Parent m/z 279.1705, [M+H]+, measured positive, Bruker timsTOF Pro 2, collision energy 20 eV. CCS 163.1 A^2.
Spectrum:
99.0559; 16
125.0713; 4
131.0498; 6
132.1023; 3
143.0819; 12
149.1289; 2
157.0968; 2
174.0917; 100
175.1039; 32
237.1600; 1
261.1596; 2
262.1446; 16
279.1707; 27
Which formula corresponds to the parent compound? C15H22N2O3
What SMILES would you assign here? COCC(O)CN1CCNC(=O)CC1c1ccccc1
